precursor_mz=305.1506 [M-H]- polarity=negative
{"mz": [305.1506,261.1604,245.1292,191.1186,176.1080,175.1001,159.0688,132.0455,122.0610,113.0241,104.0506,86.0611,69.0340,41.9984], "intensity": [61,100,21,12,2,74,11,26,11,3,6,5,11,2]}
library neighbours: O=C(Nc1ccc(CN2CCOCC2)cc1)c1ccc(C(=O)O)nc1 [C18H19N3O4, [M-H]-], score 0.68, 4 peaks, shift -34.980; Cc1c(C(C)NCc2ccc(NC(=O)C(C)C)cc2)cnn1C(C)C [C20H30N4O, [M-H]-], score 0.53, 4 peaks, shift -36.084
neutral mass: 306.1580
formula: C16H22N2O4
fragments: 261.1604 C15H21N2O2-; 245.1292 C14H17N2O2-; 191.1186 C11H15N2O-; 175.1001 C11H13NO-; 159.0688 C10H9NO-; 132.0455 C8H6NO-; 122.0610 C7H8NO-; 69.0340 C4H5O-
diagnostic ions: 41.9984 = cyanate
rdbe: 7
groups: carboxylic acid; amide; tertiary amine; benzene ring; morpholine
smiles: O=C(O)CCCC(=O)Nc1ccc(CN2CCOCC2)cc1
name: 5-{[4-(morpholin-4-ylmethyl)phenyl]amino}-5-oxopentanoic acid
instrument: Orbitrap ID-X, MSn scans merged into one pseudo-MS2
collision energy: merged NCE 20/40/45/60
